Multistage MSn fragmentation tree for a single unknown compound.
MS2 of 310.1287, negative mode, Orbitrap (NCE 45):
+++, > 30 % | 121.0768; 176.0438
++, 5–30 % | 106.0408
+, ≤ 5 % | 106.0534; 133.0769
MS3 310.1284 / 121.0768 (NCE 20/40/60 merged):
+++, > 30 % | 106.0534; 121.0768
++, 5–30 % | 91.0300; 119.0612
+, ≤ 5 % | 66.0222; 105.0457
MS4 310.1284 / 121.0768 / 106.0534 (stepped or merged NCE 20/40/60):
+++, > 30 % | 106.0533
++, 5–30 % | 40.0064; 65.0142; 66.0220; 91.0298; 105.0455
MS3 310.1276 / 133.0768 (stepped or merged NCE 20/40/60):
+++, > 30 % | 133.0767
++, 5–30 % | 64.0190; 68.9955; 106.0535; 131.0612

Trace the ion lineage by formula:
C14H15F3N5-, minus C7H6F3N3 gives C7H9N2-, minus CH3 gives C6H6N2-
C14H15F3N5-, minus C6H6F3N3 gives C8H9N2-
ADDUCT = [M-H]-
FORMULA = C14H16F3N5
SMILES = Cc1cc(C(F)(F)F)nc(N2CCC(c3ncc[nH]3)CC2)n1
